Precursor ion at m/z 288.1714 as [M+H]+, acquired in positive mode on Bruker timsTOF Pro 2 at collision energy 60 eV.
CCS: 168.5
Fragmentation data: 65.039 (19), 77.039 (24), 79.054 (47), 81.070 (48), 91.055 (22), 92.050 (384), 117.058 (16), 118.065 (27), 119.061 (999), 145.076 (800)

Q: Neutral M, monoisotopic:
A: 287.1634
Q: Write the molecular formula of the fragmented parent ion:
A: C16H22N3O2+
Q: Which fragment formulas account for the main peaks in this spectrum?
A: 145.076 C9H9N2+, 119.061 C7H7N2+, 92.050 C6H6N+, 81.070 C6H9+, 79.054 C6H7+
Q: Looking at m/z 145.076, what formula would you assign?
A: C9H9N2+
Q: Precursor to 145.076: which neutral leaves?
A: C7H13NO2
Q: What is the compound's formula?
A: C16H21N3O2
Q: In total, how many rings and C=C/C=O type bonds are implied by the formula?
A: 8
Q: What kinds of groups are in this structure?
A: amide, alcohol, pyridine, imidazole
Q: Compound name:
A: 2-cyclobutyl-2-hydroxy-N-({8-methylimidazo[1,2-a]pyridin-2-yl}methyl)propanamide
Q: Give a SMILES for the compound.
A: CC(O)(C(=O)NCc1cn2cccc(C)c2n1)C1CCC1
